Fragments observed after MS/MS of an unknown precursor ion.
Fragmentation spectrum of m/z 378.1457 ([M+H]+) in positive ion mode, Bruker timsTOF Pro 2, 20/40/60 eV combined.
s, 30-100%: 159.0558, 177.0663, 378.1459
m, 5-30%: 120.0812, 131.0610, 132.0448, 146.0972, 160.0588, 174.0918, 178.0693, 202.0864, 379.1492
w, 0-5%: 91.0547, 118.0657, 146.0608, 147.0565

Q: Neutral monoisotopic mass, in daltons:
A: 377.1376
Q: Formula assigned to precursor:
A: C21H20N3O4+
Q: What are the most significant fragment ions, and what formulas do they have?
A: 202.0864 C12H12NO2+; 177.0663 C9H9N2O2+; 174.0918 C11H12NO+; 159.0558 C9H7N2O+; 146.0972 C10H12N+; 132.0448 C8H6NO+; 131.0610 C8H7N2+; 120.0812 C8H10N+
Q: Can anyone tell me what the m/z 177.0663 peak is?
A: C9H9N2O2+
Q: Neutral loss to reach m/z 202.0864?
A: C9H8N2O2
Q: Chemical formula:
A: C21H19N3O4
Q: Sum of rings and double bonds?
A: 14
Q: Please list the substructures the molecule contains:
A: ester; lactam; benzene ring; pyridine; pyrimidine
Q: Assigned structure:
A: Cc1ccc(N2CC(C(=O)OCc3cc(=O)n4ccccc4n3)CC2=O)cc1
